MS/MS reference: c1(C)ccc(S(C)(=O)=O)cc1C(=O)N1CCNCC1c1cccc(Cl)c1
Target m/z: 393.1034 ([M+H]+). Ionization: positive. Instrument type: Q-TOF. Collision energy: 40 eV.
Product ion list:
Mass | Height (%)
107.0501 | 13
161.0845 | 5
169.0328 | 13
180.0581 | 2
197.0275 | 100
240.0697 | 63
376.0775 | 5
CCS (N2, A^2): 199.0
